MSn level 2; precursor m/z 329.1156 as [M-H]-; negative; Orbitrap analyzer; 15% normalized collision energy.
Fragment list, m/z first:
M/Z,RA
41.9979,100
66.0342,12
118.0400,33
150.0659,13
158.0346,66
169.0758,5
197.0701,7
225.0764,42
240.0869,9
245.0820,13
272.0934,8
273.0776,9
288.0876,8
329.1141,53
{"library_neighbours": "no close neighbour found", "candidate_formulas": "C10H15F5N6O (+0.4 ppm), C17H24ClFOS (+2.5 ppm), C23H16F2 (+2.6 ppm), C15H15FN6O2 (-3.6 ppm), C15H20F2N2O2S (+4.6 ppm); 30 CHNOPSFCl formulas within 5 ppm", "formula": "C15H15FN6O2", "diagnostic_ions": "41.9979 = cyanate", "rdbe": "11", "smiles": "Cc1noc(C2CC(F)CN2C(=O)Cn2nnc3ccccc32)n1"}
